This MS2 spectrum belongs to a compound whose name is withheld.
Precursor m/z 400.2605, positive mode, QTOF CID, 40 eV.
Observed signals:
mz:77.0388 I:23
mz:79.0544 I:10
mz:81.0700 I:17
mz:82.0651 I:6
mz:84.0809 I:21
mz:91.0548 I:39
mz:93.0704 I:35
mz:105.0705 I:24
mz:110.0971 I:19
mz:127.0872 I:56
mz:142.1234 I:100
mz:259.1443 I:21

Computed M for [M+H]+: 400.2605 - 1.0073 = 399.2532
10 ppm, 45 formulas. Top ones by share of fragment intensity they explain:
C20H34FN3O4 -0.3 ppm, 94%
C23H33N3O3 +2.6 ppm, 100%
C18H34ClN7O +4.7 ppm, 100%
C17H34N7O2P +5.2 ppm, 100%
C16H30FN9O2 +6.4 ppm, 100%
Equal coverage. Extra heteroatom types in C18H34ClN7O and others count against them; C23H33N3O3 stands (+2.6 ppm, RDBE 9).
Key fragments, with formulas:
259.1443 C15H19N2O2+, loss of C8H15NO
142.1234 C8H16NO+, loss of C15H18N2O2
127.0872 C6H11N2O+, loss of C17H23NO2
110.0971 C7H12N+, loss of C16H22N2O3
105.0705 C8H9+, loss of C15H25N3O3
93.0704 C7H9+, loss of C16H25N3O3
91.0548 C7H7+, loss of C16H27N3O3; benzyl/tropylium
84.0809 C5H10N+, loss of C18H24N2O3; tetrahydropyridinium (piperidine type)
77.0388 C6H5+, loss of C17H29N3O3; phenyl
The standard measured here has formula C23H33N3O3 and structure COCC1(C2CC2)CN(C(=O)NC2CCN(C(=O)CCc3ccccc3)CC2)C1.
